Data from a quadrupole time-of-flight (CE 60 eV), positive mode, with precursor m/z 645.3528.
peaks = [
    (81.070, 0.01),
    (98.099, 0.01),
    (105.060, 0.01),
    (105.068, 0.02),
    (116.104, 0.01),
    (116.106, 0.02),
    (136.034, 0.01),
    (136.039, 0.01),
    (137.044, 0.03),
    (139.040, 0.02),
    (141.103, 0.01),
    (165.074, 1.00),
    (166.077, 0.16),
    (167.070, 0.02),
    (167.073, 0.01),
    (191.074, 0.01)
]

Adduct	[2M+H]+
Formula	C17H26N2O2S
Fragments	165.074 C10H13S+
Groups	alcohol, urea, thioether, benzene ring
Smiles	CCSc1ccc(C(C)NC(=O)NCC2CCC(O)C2)cc1
Name	1-{1-[4-(ethylsulfanyl)phenyl]ethyl}-3-[(3-hydroxycyclopentyl)methyl]urea
